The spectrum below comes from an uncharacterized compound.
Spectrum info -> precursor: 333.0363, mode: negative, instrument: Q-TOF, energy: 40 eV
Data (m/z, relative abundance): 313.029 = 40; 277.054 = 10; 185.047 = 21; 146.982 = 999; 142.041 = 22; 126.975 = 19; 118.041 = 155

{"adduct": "[M-H]-", "fragments": "313.029 C15H7ClFN4O-, 146.982 C6H2ClF2-", "formula": "C15H9ClF2N4O", "rdbe": "12", "groups": "amide, benzene ring, pyridine, pyrazole, aryl fluoride, aryl chloride", "smiles": "c1cc(-n2nccc2NC(=O)c2ccc(F)c(Cl)c2F)ccn1"}
